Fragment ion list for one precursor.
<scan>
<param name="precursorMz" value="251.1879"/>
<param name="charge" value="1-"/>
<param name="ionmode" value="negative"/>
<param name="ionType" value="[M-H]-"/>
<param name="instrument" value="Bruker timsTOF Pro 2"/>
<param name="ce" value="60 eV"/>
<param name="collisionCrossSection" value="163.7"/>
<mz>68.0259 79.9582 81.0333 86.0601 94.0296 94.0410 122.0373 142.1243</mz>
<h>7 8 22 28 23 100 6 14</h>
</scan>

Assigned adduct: [M-H]-. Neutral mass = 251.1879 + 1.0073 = 252.1952 Da.
Candidates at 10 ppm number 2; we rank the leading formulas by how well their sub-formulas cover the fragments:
C13H24N4O +0.7 ppm, 96%
C10H25FN4O2 -3.9 ppm, 23%
The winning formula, C13H24N4O, shows a +0.7 ppm deviation and RDBE 4.
Fragment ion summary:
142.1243 C8H16NO-, loss of C5H7N3
122.0373 C5H4N3O-, loss of C8H19N
94.0410 C4H4N3-, loss of C9H19NO
86.0601 C4H8NO-, loss of C9H15N3
81.0333 C5H5O-, loss of C8H18N4
68.0259 C2H2N3-, loss of C11H21NO
All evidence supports C13H24N4O with the connectivity CCC(CC)CN(CC)C(=O)CCc1c[nH]nn1.
